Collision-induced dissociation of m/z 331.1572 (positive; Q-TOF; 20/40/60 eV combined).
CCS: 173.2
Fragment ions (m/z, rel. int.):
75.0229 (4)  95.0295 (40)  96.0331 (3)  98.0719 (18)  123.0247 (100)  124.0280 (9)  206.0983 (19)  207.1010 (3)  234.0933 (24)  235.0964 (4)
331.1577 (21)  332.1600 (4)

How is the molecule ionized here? [M+H]+. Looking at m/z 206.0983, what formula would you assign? C12H13FNO+. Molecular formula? C17H19FN4O2. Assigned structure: Cn1ccc(NC(=O)C2CCN(C(=O)c3ccc(F)cc3)CC2)n1.
